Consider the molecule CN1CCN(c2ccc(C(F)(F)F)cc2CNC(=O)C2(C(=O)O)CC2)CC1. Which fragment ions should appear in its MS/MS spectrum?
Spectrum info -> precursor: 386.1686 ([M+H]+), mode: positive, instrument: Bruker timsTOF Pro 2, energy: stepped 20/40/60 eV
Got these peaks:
**S, > 30 %** 214.0840 [C11H11F3N+] / 257.1256 [C13H16F3N2+] / 386.1688 [C18H23F3N3O3+]
**M, 5–30 %** 70.0655 [C4H8N+] / 166.0465 [C9H6F2N+] / 186.0526 [C9H7F3N+] / 242.1025 / 245.1257 [C12H16F3N2+]
CCS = 185.4
